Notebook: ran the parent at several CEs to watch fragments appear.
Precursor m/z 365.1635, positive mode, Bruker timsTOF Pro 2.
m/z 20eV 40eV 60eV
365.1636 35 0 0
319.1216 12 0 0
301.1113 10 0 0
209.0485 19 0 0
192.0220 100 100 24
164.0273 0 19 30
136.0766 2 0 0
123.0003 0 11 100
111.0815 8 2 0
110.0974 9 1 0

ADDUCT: [M+H]+
FORMULA: C19H25ClN2O3
SMILES: CCOC1CC(CO)(NC(=O)c2c(Cl)c3ccccc3n2C)C1(C)C
